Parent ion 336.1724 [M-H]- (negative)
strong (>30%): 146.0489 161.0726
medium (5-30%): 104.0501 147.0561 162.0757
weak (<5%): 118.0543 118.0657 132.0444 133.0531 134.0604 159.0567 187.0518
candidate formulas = C20H23N3O2 (+1.9 ppm), C19H28ClNO2 (-3.5 ppm), C17H27ClF3N (+3.7 ppm), C18H22F3N3 (+9.2 ppm); 29 CHNOPSFCl formulas within 10 ppm
formula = C20H23N3O2
precursor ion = C20H22N3O2-
fragments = 161.0726 C9H9N2O-, 146.0489 C8H6N2O-, 133.0531 C8H7NO-, 104.0501 C7H6N-
name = 2-(3-cyano-4,6-dimethyl-2-oxo-1,2-dihydropyridin-1-yl)-N-(2-methyl-1-phenylpropyl)acetamide
smiles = Cc1cc(C)n(CC(=O)NC(c2ccccc2)C(C)C)c(=O)c1C#N
instrument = Bruker timsTOF Pro 2
collision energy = 40 eV
ccs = 182.0
